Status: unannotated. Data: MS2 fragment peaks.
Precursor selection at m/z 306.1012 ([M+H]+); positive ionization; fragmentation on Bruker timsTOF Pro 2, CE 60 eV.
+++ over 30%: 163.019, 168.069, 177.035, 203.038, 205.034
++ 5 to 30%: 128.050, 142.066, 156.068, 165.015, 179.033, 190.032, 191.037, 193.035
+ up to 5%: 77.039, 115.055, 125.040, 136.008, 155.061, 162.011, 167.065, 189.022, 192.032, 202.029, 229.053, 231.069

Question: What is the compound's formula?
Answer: C15H16ClN3O2
Question: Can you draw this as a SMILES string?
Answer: n1ccc(N2CC(OC)CC2C(N)=O)c2ccc(Cl)cc12
